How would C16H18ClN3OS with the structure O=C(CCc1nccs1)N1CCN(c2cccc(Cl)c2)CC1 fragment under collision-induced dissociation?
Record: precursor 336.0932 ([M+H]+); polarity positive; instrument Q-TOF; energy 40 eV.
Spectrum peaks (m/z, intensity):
++ [5-30%]: m/z 98.0060
+++ [>30%]: m/z 112.0218, 140.0170
